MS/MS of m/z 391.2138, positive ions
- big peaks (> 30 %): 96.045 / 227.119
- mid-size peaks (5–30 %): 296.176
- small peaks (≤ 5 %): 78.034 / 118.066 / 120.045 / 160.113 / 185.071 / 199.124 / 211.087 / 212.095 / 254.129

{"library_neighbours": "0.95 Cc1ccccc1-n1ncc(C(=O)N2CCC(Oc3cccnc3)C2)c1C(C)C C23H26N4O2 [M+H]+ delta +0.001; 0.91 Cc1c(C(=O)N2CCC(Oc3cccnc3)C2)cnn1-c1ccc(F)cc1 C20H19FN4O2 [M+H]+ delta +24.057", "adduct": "[M+H]+", "candidate_formulas": "C23H26N4O2 (+2.4 ppm), C14H33Cl2FN6O (-3.0 ppm), C10H31ClN10O2S (+6.3 ppm); 75 CHNOPSFCl formulas within 10 ppm", "formula": "C23H26N4O2", "groups": "amide; benzene ring; pyridine; pyrrolidine; pyrazole", "name": "3-({1-[1-(4-methylphenyl)-5-(propan-2-yl)-1H-pyrazole-4-carbonyl]pyrrolidin-3-yl}oxy)pyridine", "smiles": "Cc1ccc(-n2ncc(C(=O)N3CCC(Oc4cccnc4)C3)c2C(C)C)cc1", "instrument": "Bruker timsTOF Pro 2", "collision_energy": "40 eV", "ccs": "201.7"}
